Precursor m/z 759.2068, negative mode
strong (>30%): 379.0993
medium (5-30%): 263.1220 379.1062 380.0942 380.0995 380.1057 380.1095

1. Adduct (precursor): [2M-H]-
2. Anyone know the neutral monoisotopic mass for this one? 380.1055
3. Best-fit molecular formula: C18H16N6O2S
4. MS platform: Bruker timsTOF Pro 2
5. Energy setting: 20 eV
